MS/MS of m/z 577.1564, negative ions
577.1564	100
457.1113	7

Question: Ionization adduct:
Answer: [M-H]-
Question: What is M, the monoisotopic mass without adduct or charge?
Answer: 578.1636
Question: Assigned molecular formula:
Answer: C27H30O14
Question: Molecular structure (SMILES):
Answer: O=c1c(-c2ccc(OC3OC(CO)C(O)C(O)C3O)cc2)coc2c(C3OC(CO)C(O)C(O)C3O)c(O)ccc12
Question: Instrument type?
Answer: Orbitrap ID-X
Question: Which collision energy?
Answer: NCE 20
